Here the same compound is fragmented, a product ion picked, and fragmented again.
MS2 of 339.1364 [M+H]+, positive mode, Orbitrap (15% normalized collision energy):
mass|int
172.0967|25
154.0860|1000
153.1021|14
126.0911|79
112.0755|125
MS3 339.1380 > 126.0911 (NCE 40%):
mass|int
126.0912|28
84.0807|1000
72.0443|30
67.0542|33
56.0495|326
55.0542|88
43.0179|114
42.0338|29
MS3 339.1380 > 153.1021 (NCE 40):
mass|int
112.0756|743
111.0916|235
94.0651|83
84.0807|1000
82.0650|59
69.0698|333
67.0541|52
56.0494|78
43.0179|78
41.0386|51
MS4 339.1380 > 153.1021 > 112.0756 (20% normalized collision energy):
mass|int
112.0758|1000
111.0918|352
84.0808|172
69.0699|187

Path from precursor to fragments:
C16H23N2O4S+ -(C9H11NO3S)-> C7H12NO+
C16H23N2O4S+ -(C8H10O3S)-> C8H13N2O+ -(C2H3N)-> C6H10NO+
Predicted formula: C16H22N2O4S
Translate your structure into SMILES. CC(=O)N1CCCC(C(=O)NS(=O)(=O)c2ccc(C)c(C)c2)C1
